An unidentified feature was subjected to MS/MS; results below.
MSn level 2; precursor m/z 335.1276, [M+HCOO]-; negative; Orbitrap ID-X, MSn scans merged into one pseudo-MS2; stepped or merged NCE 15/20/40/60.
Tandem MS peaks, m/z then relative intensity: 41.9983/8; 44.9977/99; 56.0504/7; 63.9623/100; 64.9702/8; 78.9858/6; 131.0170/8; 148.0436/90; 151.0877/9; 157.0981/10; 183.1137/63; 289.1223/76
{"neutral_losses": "CH2O2 (formic acid from the adduct) to 289.1223", "formula": "C12H22N2O4S", "smiles": "COC1(CNC(=O)N2CCS(=O)(=O)CC2C)CCC1"}
